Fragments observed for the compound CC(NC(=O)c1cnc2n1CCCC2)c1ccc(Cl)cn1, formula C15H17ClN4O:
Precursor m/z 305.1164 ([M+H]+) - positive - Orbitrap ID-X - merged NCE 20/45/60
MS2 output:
above 30% of base peak at m/z 123.091, 149.071, 305.116.
5-30% at m/z 81.044, 82.052, 140.026, 166.097, 167.081.
